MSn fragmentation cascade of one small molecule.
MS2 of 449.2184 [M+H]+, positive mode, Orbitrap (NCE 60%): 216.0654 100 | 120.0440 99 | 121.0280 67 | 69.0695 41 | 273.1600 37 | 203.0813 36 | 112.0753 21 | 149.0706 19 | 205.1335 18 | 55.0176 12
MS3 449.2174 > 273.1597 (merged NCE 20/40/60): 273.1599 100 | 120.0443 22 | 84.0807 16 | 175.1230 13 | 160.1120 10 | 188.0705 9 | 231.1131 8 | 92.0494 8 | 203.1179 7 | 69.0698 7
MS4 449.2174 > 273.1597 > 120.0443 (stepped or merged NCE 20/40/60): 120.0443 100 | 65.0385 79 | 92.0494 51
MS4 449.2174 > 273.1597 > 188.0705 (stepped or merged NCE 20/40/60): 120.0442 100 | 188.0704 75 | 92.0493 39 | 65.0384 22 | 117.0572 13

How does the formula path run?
C25H29N4O4+ -(C9H8N2O2)-> C16H21N2O2+ -(C9H15NO)-> C7H6NO+
C25H29N4O4+ -(C9H8N2O2)-> C16H21N2O2+ -(C5H11N)-> C11H10NO2+
Molecular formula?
C25H28N4O4
Propose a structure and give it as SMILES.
COc1ccccc1-c1noc(CCCC(=O)Nc2ccc(C(=O)N3CCCCC3)cc2)n1
Which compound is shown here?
4-[3-(2-methoxyphenyl)-1,2,4-oxadiazol-5-yl]-N-[4-(piperidin-1-ylcarbonyl)phenyl]butanamide
